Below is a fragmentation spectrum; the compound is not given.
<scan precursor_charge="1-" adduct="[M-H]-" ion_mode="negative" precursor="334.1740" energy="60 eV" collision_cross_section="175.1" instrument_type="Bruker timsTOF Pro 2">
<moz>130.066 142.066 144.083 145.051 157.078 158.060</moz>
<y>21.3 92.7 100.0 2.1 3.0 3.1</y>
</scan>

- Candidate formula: C18H23F2N3O
- Give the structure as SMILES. Cc1ccc2c(CC(=O)NC3CCN(CC(F)F)CC3)c[nH]c2c1
